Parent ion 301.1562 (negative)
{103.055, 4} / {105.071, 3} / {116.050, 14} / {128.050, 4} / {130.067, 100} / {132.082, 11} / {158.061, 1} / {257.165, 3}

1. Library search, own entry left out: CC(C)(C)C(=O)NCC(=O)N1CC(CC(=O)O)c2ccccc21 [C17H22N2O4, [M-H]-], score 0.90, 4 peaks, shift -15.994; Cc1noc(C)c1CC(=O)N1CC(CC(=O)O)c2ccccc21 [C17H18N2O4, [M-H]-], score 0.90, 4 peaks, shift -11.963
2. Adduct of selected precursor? [M-H]-
3. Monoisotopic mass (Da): 302.1630
4. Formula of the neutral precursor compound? C17H22N2O3
5. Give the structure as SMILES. CC1(C(=O)O)CCCN(C(=O)N2CCc3ccccc3C2)C1
6. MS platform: Bruker timsTOF Pro 2
7. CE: 40 eV
8. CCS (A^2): 174.8
